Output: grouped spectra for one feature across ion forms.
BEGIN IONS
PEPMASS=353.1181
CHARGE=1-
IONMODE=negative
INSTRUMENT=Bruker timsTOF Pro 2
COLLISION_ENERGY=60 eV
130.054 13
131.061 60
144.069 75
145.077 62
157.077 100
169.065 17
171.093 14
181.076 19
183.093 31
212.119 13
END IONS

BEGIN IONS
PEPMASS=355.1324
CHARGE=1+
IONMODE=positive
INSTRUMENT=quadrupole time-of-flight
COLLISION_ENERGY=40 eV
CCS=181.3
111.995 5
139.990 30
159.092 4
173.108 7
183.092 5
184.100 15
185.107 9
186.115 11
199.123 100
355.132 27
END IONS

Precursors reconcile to 354.1254 from 353.1181 as [M-H]-; 354.1251 from 355.1324 as [M+H]+.
Formula	C19H19ClN4O
Fragments	from the [M+H]+ precursor, 199.123 C13H15N2+; 186.115 C12H14N2+; 185.107 C12H13N2+; 184.100 C12H12N2+; 139.990 C6H3ClNO+
Smiles	c1c(C)ccc2[nH]c(C3CCCN(C(=O)c4ccncc4Cl)C3)nc12
